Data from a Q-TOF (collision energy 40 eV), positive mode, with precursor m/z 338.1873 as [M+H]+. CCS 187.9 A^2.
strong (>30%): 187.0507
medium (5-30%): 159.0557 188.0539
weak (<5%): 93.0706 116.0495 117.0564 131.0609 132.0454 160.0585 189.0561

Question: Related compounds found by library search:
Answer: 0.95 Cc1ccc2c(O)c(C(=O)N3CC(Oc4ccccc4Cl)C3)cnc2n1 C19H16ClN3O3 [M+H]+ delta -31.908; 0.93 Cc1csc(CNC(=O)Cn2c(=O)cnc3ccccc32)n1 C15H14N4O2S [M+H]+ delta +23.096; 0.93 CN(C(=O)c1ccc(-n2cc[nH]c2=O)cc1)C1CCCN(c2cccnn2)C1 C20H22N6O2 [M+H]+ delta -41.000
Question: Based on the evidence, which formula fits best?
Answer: C20H23N3O2
Question: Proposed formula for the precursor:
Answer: C20H24N3O2+
Question: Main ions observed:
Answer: 187.0507 C10H7N2O2+; 159.0557 C9H7N2O+; 131.0609 C8H7N2+; 116.0495 C8H6N+
Question: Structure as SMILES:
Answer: O=C(c1ccc(-n2cc[nH]c2=O)cc1)N1CC(C2CC2)CC1C1CC1
